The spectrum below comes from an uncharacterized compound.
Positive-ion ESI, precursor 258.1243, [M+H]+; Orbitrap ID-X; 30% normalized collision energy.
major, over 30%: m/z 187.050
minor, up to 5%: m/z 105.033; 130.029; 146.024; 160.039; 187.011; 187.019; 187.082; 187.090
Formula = C14H15N3O2
Smiles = Cc1nnc(-c2ccccc2C(=O)N2CCCC2)o1
